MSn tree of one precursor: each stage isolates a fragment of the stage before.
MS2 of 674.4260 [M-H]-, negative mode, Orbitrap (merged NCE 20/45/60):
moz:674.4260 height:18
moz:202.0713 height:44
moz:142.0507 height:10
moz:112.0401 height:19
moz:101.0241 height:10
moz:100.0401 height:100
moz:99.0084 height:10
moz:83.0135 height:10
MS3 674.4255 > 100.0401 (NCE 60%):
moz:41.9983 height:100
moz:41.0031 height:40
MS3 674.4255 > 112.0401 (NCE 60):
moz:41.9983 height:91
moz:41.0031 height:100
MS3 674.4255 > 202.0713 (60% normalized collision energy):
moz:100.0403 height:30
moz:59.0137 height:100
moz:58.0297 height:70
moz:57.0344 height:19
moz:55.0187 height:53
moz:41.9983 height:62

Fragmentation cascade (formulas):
C38H60NO9- -(C34H54O7)-> C4H6NO2-
C38H60NO9- -(C33H54O7)-> C5H6NO2-
C38H60NO9- -(C30H48O4)-> C8H12NO5-
{"formula": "C38H61NO9", "np_class": "Terpenoids; Triterpenoids", "smiles": "CC(=O)NC1C(OC2CCC3(C)C(CCC4(C)C3CC=C3C5CC(C)(C)CCC5(C(=O)O)C(O)CC34C)C2(C)C)OC(CO)C(O)C1O", "main_family": "Fabaceae"}
